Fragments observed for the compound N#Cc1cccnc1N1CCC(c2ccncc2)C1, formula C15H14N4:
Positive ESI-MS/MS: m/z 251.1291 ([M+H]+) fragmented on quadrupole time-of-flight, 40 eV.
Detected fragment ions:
Mass,Abundance,label
78.034,6,C5H4N+
80.050,4,C5H6N+
91.055,5,C7H7+
92.050,5,C6H6N+
93.058,9,C6H7N+
103.030,5,C6H3N2+
104.050,12,C7H6N+
105.047,19,C6H5N2+
106.066,9,C7H8N+
117.058,19,C8H7N+
118.065,28,C8H8N+
119.073,16,C8H9N+
120.081,100,C8H10N+
132.056,51,C7H6N3+
132.081,19,C9H10N+
Collision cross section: 159.1
